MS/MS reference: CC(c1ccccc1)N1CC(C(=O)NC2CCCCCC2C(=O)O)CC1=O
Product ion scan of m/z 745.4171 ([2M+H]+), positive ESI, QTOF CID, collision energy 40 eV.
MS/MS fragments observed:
95.085	2	C7H11+
105.070	9	C8H9+
123.082	7	C8H11O+
251.141	79	C13H19N2O3+
269.151	100	C13H21N2O4+
270.148	7	C17H20NO2+
373.212	50	C21H29N2O4+
